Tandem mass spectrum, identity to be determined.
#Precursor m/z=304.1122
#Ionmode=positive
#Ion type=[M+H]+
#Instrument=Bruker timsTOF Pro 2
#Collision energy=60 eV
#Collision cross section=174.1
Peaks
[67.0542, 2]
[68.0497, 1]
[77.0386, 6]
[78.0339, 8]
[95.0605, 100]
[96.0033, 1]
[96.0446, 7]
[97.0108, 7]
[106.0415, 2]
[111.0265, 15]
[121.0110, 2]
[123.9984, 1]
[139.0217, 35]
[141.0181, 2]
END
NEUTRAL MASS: 303.1041
PRECURSOR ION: C15H18N3O2S+
FORMULA: C15H17N3O2S
GROUPS: amide, pyridine, thiophene
SMILES: CCc1ccsc1C(=O)NCCC(=O)Nc1ccncc1
